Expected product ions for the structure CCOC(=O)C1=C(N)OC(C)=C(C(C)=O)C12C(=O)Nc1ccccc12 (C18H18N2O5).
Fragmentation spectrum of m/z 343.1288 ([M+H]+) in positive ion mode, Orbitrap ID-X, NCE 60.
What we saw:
(154.065,0.22)|(168.081,0.33)|(196.076,0.64)|(224.071,0.75)
(227.082,0.29)|(234.055,0.19)|(252.066,1.00)|(270.076,0.31)
